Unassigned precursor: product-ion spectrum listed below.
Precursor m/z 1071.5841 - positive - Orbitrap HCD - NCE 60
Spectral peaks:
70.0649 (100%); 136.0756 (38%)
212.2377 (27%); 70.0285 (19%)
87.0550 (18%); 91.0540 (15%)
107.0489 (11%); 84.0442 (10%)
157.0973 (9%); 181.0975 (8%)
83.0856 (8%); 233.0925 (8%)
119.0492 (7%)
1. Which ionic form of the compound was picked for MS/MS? [M+H]+
2. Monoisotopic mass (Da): 1070.5760
3. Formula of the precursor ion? C50H79N12O14+
4. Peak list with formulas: 136.0756 C8H10NO+, 70.0649 C4H8N+, 70.0285 C3H4NO+
5. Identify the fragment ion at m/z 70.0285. C3H4NO+
6. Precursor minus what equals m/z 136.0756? C42H69N11O13
7. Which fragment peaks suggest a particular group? 136.0756 = tyrosine immonium, 107.0489 = hydroxybenzyl, 91.0540 = benzyl/tropylium, 70.0649 = pyrrolinium (proline/pyrrolidine immonium)
8. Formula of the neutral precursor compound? C50H78N12O14
9. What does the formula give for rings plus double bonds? 18
10. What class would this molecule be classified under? Organic acids and derivatives > Peptidomimetics > Hybrid peptides
11. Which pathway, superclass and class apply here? Amino acids and Peptides / Oligopeptides
12. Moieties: amide; lactam; phenol; alcohol; benzene ring; pyrrolidine; long alkyl chain
13. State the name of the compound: Iturin A6
14. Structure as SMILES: NC(=O)CCC1NC(=O)C(CC(N)=O)NC(=O)C(Cc2ccc(O)cc2)NC(=O)C(CC(N)=O)NC(=O)CC(CCCCCCCCCCC(C)C)NC(=O)C(CO)NC(=O)C(CC(N)=O)NC(=O)C2CCCN2C1=O
15. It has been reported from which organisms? Bacillus amyloliquefaciens
